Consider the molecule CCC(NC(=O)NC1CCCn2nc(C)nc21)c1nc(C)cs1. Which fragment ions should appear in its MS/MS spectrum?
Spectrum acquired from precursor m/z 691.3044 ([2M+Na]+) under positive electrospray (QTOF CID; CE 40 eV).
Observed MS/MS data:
strong (>30%): 357.148 [C15H22N6NaOS+]
medium (5-30%): 201.072
weak (<5%): 179.064
